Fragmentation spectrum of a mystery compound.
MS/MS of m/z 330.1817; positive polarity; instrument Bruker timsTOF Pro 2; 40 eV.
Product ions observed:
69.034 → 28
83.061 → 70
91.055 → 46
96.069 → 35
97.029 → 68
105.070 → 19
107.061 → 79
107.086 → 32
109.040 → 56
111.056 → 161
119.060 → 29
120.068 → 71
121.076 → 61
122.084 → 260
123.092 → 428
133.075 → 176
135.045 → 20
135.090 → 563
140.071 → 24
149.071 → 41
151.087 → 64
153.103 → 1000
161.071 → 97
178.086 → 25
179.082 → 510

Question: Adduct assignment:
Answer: [M+H]+
Question: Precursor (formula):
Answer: C18H24N3O3+
Question: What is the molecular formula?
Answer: C18H23N3O3
Question: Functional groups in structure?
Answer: amide; benzene ring; imidazole
Question: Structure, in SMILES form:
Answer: Cc1ccc(OCCNC(=O)C2CCOC2c2nccn2C)cc1
